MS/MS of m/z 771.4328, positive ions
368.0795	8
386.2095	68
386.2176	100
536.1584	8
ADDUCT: [2M+H]+
FORMULA: C20H27N5O3
FRAGMENTS: 386.2176 C20H28N5O3+
SMILES: COc1ccc(N2CCN(C(=O)c3nn(C)c4c3CC(C)OC4C)CC2)nc1
INSTRUMENT: Bruker timsTOF Pro 2
COLLISION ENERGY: 40 eV
CCS: 286.0
